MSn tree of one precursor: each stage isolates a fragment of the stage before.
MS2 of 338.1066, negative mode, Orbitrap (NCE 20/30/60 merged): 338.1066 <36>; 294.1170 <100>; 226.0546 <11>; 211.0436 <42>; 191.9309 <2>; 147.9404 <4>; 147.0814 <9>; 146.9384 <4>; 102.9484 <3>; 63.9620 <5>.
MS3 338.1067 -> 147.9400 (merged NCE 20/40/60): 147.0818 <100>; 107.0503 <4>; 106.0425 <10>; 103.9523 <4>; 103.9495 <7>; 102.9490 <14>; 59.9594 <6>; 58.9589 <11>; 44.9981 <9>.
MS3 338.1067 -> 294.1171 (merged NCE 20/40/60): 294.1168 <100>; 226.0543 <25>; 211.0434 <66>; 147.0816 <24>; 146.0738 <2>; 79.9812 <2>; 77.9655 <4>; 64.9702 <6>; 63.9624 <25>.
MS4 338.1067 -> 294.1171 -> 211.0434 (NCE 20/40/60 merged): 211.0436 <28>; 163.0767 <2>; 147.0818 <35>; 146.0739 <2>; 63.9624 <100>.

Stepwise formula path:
C16H20NO5S- -(CO2)-> C15H20NO3S- -(C5H9N)-> C10H11O3S-
{"adduct": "[M-H]-", "formula": "C16H21NO5S", "smiles": "CC1C(C(=O)O)CCN1S(=O)(=O)c1ccc2c(c1)CC(C)(C)O2"}
